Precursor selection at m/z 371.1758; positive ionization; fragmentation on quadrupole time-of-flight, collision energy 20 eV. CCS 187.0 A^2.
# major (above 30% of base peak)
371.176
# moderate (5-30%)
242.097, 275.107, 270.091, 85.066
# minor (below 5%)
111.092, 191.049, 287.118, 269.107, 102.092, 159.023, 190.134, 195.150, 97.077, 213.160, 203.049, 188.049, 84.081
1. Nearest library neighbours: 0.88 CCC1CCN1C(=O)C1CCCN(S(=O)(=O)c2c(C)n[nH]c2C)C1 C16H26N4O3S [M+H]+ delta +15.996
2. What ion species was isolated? [M+H]+
3. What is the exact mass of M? 370.1675
4. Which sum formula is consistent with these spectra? C16H26N4O4S
5. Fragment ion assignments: 287.118 C11H19N4O3S+; 275.107 C11H19N2O4S+; 270.091 C11H16N3O3S+; 242.097 C10H16N3O2S+; 111.092 C6H11N2+; 85.066 C5H9O+
6. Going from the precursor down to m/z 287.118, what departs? C5H8O
7. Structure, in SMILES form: Cc1n[nH]c(C)c1S(=O)(=O)N1CCCC(C(=O)NC2CCOCC2)C1
